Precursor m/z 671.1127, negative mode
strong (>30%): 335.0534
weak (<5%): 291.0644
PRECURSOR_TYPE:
[2M-H]-
What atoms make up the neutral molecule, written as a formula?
C15H16N2O3S2
Index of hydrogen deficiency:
9
Instrument:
Bruker timsTOF Pro 2
Energy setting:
20 eV
CCS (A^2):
249.7
